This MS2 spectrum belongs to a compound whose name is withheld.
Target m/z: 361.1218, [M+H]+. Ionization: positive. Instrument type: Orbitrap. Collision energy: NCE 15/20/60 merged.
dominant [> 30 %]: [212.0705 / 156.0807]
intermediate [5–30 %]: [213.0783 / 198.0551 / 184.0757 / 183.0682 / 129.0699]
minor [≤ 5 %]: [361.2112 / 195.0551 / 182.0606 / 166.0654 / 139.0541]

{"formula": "C18H20N2O4S", "groups": "methoxy, aniline nitrogen, sulfonamide, benzene ring, piperidine, furan", "smiles": "COc1cc2c(cc1NS(=O)(=O)N1CCCCC1)oc1ccccc12"}
